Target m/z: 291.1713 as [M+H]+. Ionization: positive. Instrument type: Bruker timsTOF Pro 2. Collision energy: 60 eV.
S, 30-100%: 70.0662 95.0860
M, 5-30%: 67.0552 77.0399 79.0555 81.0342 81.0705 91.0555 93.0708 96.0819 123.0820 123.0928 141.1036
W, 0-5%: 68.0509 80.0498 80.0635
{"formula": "C16H22N2O3", "smiles": "C=CCN1CCC(N2C(=O)CC3(CCCCC3)C2=O)C1=O"}
